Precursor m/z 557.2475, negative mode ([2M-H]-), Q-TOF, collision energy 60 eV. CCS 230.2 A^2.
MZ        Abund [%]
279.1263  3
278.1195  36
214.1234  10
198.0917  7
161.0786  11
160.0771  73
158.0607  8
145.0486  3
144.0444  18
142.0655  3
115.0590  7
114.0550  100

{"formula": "C15H18FNO3", "groups": "carboxylic acid, amide, benzene ring, pyrrolidine, aryl fluoride", "smiles": "CC(CC(=O)N1CCC(C(=O)O)C1)c1ccccc1F", "name": "1-[3-(2-fluorophenyl)butanoyl]pyrrolidine-3-carboxylic acid"}
